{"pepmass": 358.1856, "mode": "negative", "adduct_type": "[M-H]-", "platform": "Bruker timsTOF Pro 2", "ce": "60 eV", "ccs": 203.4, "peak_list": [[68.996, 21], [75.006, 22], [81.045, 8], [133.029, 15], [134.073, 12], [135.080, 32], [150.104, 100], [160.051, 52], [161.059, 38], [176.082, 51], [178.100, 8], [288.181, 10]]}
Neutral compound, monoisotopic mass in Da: 359.1933. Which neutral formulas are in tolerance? C16H24F3N5O (-1.2 ppm), C15H31F2NO4S (-3.6 ppm), C12H26N9O2P (-5.1 ppm), C15H29ClF3N3O (-6.3 ppm); 42 CHNOPSFCl formulas within 10 ppm. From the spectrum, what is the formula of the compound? C16H24F3N5O. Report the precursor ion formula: C16H23F3N5O-. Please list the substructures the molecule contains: tertiary amine, urea, piperazine, pyrimidine, trifluoromethyl. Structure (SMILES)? CC(N1CCN(C(=O)Nc2cnc(C(C)(C)C)nc2)CC1)C(F)(F)F.
